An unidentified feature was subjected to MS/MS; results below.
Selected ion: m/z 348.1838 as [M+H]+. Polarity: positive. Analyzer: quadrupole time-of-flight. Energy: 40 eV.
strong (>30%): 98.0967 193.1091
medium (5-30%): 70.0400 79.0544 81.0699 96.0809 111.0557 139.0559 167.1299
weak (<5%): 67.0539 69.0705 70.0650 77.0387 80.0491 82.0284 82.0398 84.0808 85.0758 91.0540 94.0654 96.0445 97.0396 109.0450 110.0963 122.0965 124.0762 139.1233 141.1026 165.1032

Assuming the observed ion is [M+H]+, M is 348.1838 - 1.0073 = 347.1765 Da.
Formula: C17H22FN5O2, +2.2 ppm, RDBE 9 (one of 40 candidates at 10 ppm).
With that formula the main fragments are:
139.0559 C8H8FO+, loss of C9H15N5O
111.0557 C5H7N2O+, loss of C12H16FN3O
98.0967 C6H12N+, loss of C11H11FN4O2
96.0809 C6H10N+, loss of C11H13FN4O2
81.0699 C6H9+, loss of C11H14FN5O2
79.0544 C6H7+, loss of C11H16FN5O2
70.0400 C2H4N3+, loss of C15H19FN2O2
Fragment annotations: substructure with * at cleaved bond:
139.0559 *Cc1cc(F)cc(OC)c1
98.0967 *CC1CCCN(*)C1
96.0809 *CC1CCCN(*)C1
70.0400 *n1ccnn1
Conclusion: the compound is COc1cc(F)cc(CNC(=O)N2CCCC(Cn3ccnn3)C2)c1, formula C17H22FN5O2.
